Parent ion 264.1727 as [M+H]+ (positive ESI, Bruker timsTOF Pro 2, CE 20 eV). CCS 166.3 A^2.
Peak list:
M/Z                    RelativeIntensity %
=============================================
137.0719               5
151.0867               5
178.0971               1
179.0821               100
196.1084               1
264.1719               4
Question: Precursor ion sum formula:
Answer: C14H22N3O2+
Question: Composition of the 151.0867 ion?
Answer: C8H11N2O+
Question: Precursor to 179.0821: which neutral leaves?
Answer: C5H11N
Question: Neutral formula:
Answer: C14H21N3O2
Question: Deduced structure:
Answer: Cc1nc(C)c(CCC(=O)NC(C)C2CC2)c(=O)[nH]1
